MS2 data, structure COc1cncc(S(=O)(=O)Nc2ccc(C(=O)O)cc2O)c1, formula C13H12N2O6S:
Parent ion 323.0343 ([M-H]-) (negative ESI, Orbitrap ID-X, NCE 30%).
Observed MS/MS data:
strong (>30%): 150.019 [C7H4NO3-] 172.007 [C6H6NO3S-]
medium (5-30%): 108.045 [C6H6NO-] 124.040 [C6H6NO2-]
weak (<5%): 78.034 [C5H4N-] 106.030 [C6H4NO-]
